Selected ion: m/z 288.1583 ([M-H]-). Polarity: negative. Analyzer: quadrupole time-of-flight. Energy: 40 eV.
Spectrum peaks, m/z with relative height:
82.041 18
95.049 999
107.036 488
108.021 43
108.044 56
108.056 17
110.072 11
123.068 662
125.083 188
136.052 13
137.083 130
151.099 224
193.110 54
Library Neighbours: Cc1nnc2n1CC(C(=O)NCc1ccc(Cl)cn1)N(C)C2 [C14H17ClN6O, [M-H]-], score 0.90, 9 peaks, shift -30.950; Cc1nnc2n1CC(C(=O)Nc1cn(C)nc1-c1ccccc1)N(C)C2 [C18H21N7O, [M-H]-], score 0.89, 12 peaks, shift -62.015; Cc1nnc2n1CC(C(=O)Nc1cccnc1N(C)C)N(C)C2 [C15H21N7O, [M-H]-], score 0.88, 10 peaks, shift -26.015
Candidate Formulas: C15H22F3NO (+0.8 ppm), C13H19N7O (+1.6 ppm), C12H23N3O5 (+6.2 ppm); 14 CHNOPSFCl formulas within 10 ppm
Formula: C13H19N7O
Fragments: 151.099 C7H11N4-; 137.083 C6H9N4-; 125.083 C5H9N4-; 123.068 C5H7N4-; 107.036 C4H3N4-
Smiles: CCn1cc(NC(=O)C2Cn3c(C)nnc3CN2C)cn1
Name: N-(1-ethyl-1H-pyrazol-4-yl)-3,7-dimethyl-5H,6H,7H,8H-[1,2,4]triazolo[4,3-a]pyrazine-6-carboxamide
